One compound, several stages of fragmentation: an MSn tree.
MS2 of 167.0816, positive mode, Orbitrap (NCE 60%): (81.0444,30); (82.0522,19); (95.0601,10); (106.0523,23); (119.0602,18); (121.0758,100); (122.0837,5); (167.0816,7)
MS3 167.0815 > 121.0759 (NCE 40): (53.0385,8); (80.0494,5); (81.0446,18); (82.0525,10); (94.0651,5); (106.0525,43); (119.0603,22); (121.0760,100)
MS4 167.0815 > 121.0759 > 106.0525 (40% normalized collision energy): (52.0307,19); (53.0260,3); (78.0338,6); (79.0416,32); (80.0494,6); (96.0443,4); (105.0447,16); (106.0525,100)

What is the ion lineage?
C8H11N2O2+ -(CH2O2)-> C7H9N2+ -(CH3)-> C6H6N2+
{"adduct": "[M+H]+", "formula": "C8H10N2O2", "smiles": "O=C(O)C1CCn2ccnc2C1"}
